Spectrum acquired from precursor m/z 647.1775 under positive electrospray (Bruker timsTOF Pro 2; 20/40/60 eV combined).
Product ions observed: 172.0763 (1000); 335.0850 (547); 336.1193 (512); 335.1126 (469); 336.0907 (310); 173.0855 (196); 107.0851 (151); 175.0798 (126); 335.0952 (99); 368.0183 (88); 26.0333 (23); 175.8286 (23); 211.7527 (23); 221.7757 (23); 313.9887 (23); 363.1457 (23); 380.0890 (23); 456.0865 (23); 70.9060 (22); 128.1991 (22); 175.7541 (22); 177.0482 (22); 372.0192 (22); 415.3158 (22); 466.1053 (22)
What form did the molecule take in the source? [2M+Na]+
MolecularFormula: C14H17FN2O3S
Which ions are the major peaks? 172.0763 C6H15NNaOS+
Determine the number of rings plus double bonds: 7
Tentative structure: CC1(F)CCCN(S(=O)(=O)Cc2noc3ccccc23)C1
